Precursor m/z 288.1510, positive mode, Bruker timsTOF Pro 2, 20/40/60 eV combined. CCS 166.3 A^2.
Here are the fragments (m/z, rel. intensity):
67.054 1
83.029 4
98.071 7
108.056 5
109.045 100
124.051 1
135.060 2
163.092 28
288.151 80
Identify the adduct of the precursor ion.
[M+H]+
List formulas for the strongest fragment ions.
163.092 C11H12F+; 109.045 C7H6F+; 108.056 C5H6N3+; 98.071 C4H8N3+
Any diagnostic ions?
109.045 = fluorobenzyl
State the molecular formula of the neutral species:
C16H18FN3O
From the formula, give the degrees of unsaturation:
9
Substructure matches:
amide, benzene ring, pyrazole, aryl fluoride
Write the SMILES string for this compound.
Cn1ccc(NC(=O)C2(c3ccccc3F)CCCC2)n1
